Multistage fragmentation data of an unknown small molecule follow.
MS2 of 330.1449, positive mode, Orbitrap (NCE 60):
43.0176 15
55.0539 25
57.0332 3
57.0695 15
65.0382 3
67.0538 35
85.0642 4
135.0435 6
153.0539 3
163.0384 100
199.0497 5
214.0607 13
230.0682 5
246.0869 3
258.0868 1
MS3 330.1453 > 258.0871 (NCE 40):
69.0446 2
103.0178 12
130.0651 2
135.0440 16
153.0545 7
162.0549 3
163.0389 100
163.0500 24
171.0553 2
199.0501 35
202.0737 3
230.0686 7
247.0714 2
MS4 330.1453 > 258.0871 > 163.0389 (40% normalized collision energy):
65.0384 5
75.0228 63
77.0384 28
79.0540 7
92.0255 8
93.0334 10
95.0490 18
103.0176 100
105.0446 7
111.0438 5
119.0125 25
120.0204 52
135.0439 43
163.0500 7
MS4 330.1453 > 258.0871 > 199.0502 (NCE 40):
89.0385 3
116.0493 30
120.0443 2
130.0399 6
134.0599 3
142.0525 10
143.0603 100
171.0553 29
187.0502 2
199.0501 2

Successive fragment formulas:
C17H20N3O4+ -(C4H8O)-> C13H12N3O3+ -(C4H5N3)-> C9H7O3+
C17H20N3O4+ -(C4H8O)-> C13H12N3O3+ -(C2H5NO)-> C11H7N2O2+
ADDUCT: [M+H]+
FORMULA: C17H19N3O4
SMILES: COC(=O)c1ccc(C(=O)Nc2cnn(C3CCOCC3)c2)cc1
